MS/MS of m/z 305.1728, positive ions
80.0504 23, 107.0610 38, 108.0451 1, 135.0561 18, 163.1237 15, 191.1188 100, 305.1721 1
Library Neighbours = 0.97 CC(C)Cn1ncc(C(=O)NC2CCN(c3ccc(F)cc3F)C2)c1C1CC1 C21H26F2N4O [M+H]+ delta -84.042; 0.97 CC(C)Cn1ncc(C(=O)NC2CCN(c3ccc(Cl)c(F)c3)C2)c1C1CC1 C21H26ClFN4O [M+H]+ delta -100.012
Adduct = [M+H]+
Formula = C14H20N6O2
Fragments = 191.1188 C11H15N2O+, 135.0561 C7H7N2O+, 107.0610 C6H7N2+
Smiles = CC(C)Cn1ncc(C(=O)Nc2n[nH]c(OC)n2)c1C1CC1
Name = 5-cyclopropyl-N-(5-methoxy-1H-1,2,4-triazol-3-yl)-1-(2-methylpropyl)-1H-pyrazole-4-carboxamide
Instrument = Bruker timsTOF Pro 2
Collision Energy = 20/40/60 eV combined
Ccs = 175.7
